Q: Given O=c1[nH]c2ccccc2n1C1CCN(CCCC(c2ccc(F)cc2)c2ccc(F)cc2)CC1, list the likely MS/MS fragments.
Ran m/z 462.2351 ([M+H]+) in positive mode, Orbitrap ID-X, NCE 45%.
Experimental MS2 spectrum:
55.054	4	C4H7+
70.065	4	C4H8N+
84.081	15	C5H10N+
98.096	70	C6H12N+
109.045	99	C7H6F+
123.061	5	C8H8F+
124.112	5	C8H14N+
135.056	6	C7H7N2O+
147.060	90	C10H8F+
149.076	33	C10H10F+
173.071	56	C10H9N2O+
201.102	100	C12H13N2O+
203.067	13	C13H9F2+
217.083	6	C14H11F2+
230.129	8	C13H16N3O+
243.098	7	C16H13F2+
274.141	8	C17H18F2N+
326.172	23	C21H22F2N+
328.187	80	C21H24F2N+
462.234	22	C28H30F2N3O+
